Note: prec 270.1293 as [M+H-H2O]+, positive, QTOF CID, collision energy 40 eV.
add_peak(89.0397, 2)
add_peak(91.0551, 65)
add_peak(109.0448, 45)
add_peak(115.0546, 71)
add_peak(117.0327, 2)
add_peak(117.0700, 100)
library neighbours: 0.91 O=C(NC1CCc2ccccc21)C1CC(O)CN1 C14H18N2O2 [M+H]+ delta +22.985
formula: C17H18FNO2
groups: amide; alcohol; benzene ring; aryl fluoride
smiles: O=C(Cc1ccc(F)cc1)NCC(O)Cc1ccccc1
name: 2-(4-fluorophenyl)-N-(2-hydroxy-3-phenylpropyl)acetamide
